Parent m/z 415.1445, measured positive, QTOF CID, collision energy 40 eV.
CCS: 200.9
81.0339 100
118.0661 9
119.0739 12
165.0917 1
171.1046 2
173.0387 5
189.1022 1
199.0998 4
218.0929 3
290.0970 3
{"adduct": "[M+H]+", "candidate_formulas": "C13H28ClN6O3PS (+0.6 ppm), C12H26F3N2O8P (-1.6 ppm), C20H22N4O4S (+2.5 ppm), C13H25ClFN6O4P (+6.0 ppm), C17H24Cl2N6O2 (+8.3 ppm); 188 CHNOPSFCl formulas within 10 ppm", "formula": "C20H22N4O4S", "precursor_ion": "C20H23N4O4S+", "rdbe": "12", "smiles": "Cc1nn(CC(=O)NCc2ccco2)c(C)c1S(=O)(=O)N1CCc2ccccc21", "name": "2-[4-(2,3-dihydro-1H-indole-1-sulfonyl)-3,5-dimethyl-1H-pyrazol-1-yl]-N-[(furan-2-yl)methyl]acetamide"}
